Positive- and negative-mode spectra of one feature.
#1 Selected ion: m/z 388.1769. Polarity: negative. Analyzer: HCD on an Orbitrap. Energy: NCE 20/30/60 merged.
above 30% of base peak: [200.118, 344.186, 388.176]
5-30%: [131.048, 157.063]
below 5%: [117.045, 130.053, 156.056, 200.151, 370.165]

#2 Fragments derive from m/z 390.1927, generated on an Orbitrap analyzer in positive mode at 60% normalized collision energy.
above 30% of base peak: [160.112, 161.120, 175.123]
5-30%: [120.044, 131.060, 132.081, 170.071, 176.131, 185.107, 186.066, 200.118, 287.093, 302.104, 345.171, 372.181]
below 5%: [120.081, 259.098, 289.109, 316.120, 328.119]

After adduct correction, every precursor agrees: 389.1842 from 388.1769 as [M-H]-; 389.1854 from 390.1927 as [M+H]+.
{"formula": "C22H23N5O2", "fragments": "from the [M+H]+ precursor, 176.131 C11H16N2+, 175.123 C11H15N2+, 161.120 C11H15N+, 160.112 C11H14N+, 120.044 C7H6NO+", "smiles": "C(=O)(O)c1ccccc1Nc1ccnc(Nc2ccc(N3CCCCC3)cc2)n1"}
